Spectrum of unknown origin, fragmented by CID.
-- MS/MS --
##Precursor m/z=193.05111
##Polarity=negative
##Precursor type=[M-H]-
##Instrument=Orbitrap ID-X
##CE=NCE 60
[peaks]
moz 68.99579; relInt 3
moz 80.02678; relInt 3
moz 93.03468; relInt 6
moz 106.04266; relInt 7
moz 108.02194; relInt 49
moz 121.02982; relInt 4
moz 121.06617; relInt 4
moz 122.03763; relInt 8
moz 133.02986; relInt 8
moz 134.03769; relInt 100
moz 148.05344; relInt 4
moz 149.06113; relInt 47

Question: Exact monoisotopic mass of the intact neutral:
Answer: 194.0579
Question: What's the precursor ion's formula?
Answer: C10H9O4-
Question: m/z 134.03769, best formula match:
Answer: C8H6O2-
Question: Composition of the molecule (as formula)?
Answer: C10H10O4
Question: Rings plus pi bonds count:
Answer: 6
Question: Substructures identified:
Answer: carboxylic acid, phenol, benzene ring
Question: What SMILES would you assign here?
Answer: O=C(O)C1COc2c(O)cccc2C1
